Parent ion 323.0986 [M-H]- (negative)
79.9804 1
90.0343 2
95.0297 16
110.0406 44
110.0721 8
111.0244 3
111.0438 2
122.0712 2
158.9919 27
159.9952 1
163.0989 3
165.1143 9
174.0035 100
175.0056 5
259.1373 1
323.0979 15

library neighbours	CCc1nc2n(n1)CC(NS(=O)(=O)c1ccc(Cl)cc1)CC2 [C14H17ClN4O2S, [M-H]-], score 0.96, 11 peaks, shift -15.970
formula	C14H17FN4O2S
fragments	174.0035 C6H5FNO2S-; 165.1143 C8H13N4-; 158.9919 C6H4FO2S-; 110.0721 C5H8N3-; 95.0297 C6H4F-
smiles	CCc1nc2n(n1)CC(NS(=O)(=O)c1cccc(F)c1)CC2
name	N-{2-ethyl-5H,6H,7H,8H-[1,2,4]triazolo[1,5-a]pyridin-6-yl}-3-fluorobenzene-1-sulfonamide
instrument	Bruker timsTOF Pro 2
collision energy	40 eV
ccs	175.6
